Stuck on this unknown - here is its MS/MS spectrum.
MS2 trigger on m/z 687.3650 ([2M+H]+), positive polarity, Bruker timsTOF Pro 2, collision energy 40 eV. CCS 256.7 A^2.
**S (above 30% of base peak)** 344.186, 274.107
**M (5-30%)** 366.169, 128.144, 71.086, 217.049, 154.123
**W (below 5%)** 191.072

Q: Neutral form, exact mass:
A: 343.1784
Q: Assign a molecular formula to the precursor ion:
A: C40H51N2O8+
Q: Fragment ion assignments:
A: 344.186 C20H26NO4+, 274.107 C15H16NO4+, 217.049 C12H9O4+, 154.123 C9H16NO+, 128.144 C8H18N+, 71.086 C5H11+
Q: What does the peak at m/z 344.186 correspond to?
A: C20H26NO4+
Q: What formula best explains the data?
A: C20H25NO4
Q: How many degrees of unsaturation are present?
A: 9
Q: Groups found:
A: amide, methoxy, benzene ring
Q: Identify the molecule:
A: N-cyclopropyl-2-(7-methoxy-2-oxo-2H-chromen-4-yl)-N-(3-methylbutan-2-yl)acetamide
Q: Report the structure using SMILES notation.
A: COc1ccc2c(CC(=O)N(C3CC3)C(C)C(C)C)cc(=O)oc2c1
